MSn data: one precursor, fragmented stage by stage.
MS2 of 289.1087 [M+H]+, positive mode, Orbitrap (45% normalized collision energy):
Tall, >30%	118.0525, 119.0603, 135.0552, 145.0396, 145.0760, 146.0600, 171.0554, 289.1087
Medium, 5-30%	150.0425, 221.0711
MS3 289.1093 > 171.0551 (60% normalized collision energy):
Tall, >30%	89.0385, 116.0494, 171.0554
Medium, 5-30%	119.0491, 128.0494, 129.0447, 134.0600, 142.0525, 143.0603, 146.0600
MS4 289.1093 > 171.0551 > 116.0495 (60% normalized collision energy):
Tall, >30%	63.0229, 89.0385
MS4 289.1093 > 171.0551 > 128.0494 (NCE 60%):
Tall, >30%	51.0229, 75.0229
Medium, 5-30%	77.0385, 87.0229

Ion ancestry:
C17H13N4O+ -(C7H6N2)-> C10H7N2O+ -(C2HNO)-> C8H6N+
C17H13N4O+ -(C7H6N2)-> C10H7N2O+ -(CHNO)-> C9H6N+
So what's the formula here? C17H12N4O
Suggested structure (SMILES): O=C(Nc1cnc2ccccc2c1)c1ccc2nccn2c1
